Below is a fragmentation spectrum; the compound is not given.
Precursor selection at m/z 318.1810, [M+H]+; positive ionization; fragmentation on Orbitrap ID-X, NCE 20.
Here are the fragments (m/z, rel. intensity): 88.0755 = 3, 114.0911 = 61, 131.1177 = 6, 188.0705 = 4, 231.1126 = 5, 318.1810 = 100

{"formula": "C17H23N3O3", "smiles": "Cc1ccc(N2C(=O)CC(NCCN3CCOCC3)C2=O)cc1"}
